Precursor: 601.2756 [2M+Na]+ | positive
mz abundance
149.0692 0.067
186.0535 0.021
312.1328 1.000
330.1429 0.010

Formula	C15H19N3O3
Fragments	312.1328 C15H19N3NaO3+
Smiles	c1cc(OCC)ccc1-c1nonc1NC(=O)CC(C)C
Instrument	Bruker timsTOF Pro 2
Collision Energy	20/40/60 eV combined
Ccs	267.2
